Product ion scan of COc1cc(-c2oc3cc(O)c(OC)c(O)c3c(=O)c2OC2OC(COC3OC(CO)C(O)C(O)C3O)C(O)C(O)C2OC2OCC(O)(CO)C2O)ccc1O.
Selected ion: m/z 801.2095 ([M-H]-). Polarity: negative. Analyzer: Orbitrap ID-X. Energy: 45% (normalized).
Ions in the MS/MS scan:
m/z 165.9904 | intensity 4; m/z 286.0105 | intensity 5; m/z 287.0184 | intensity 4; m/z 301.0338 | intensity 16; m/z 302.0416 | intensity 5; m/z 314.0051 | intensity 5; m/z 329.0284 | intensity 100; m/z 330.0361 | intensity 17; m/z 344.0516 | intensity 55; m/z 345.0591 | intensity 7
